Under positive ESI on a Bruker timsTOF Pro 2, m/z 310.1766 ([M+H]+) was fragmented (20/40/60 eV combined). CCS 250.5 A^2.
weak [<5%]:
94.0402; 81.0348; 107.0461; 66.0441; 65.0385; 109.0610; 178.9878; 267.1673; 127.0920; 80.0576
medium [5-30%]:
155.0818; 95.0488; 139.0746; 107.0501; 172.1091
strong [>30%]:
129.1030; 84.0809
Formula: C15H23N3O4
Name: 3-[1-(furan-2-yl)-3-methoxypropyl]-1-(2-oxoazepan-3-yl)urea
Smiles: COCCC(NC(=O)NC1CCCCNC1=O)c1ccco1
